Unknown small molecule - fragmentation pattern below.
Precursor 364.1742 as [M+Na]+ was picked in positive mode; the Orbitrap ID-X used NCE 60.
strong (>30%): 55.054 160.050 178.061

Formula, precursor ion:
C18H23N5NaO2+
Annotate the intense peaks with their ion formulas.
160.050 C8H6N3O+, 55.054 C4H7+
Assign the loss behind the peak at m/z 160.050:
C10H17N2NaO
Determine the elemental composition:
C18H23N5O2
Compute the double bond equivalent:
10
Groups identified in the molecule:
amide, piperidine, pyrazole, pyrimidine
Resolved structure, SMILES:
Cc1ccn2ncc(C(=O)N3CCCC(C(=O)NCC4CC4)C3)c2n1
